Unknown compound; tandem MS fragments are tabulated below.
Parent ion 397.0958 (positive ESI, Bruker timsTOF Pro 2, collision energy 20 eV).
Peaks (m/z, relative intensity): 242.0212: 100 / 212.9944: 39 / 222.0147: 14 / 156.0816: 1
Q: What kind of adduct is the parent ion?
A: [M+H]+
Q: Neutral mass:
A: 396.0868
Q: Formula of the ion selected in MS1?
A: C17H16F3N4O2S+
Q: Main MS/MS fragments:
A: 212.9944 C5H4F3N2O2S+
Q: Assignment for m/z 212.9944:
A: C5H4F3N2O2S+
Q: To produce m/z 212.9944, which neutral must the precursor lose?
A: C12H12N2
Q: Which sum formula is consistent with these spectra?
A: C17H15F3N4O2S
Q: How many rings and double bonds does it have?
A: 11
Q: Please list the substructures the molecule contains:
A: nitrile; sulfonamide; benzene ring; pyrazole; trifluoromethyl
Q: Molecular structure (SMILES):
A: Cn1cc(S(=O)(=O)N2CC=C(c3ccc(C#N)cc3)CC2)c(C(F)(F)F)n1
